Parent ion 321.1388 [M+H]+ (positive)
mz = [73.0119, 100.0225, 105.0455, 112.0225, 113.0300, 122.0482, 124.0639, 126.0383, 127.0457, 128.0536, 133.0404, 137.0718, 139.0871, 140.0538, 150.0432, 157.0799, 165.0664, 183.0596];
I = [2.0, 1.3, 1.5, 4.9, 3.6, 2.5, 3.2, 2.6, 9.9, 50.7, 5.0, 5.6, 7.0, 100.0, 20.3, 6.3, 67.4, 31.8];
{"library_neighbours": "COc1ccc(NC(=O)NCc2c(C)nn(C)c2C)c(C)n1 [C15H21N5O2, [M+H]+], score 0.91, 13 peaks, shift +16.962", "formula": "C15H20N4O2S", "precursor_ion": "C15H21N4O2S+", "fragments": "165.0664 C8H9N2O2+; 140.0538 C7H10NS+; 128.0536 C6H10NS+", "smiles": "c1(C(C)CNC(=O)Nc2ccc(OC)nc2C)nc(C)cs1", "instrument": "Bruker timsTOF Pro 2", "collision_energy": "40 eV", "ccs": "177.7"}
